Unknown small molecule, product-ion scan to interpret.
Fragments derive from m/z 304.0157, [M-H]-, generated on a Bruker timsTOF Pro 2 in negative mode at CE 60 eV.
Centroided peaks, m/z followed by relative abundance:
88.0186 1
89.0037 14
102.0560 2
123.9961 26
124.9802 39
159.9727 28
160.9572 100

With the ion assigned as [M-H]-, the free molecule has mass 304.0157 + 1.0073 = 305.0230.
Taking C12H13Cl2NO4 from the 67 candidates at 10 ppm (+2.7 ppm error, RDBE 6).
MS2 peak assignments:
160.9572 C6H3Cl2O-, loss of C6H9NO3
124.9802 C6H2ClO-, loss of C6H10ClNO3
89.0037 C6HO-, loss of C6H11Cl2NO3
Fragmentation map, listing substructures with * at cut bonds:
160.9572 *Oc1ccc(Cl)cc1Cl
What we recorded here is 3-[2-(2,4-dichlorophenoxy)acetamido]butanoic acid, with formula C12H13Cl2NO4 and SMILES CC(CC(=O)O)NC(=O)COc1ccc(Cl)cc1Cl.
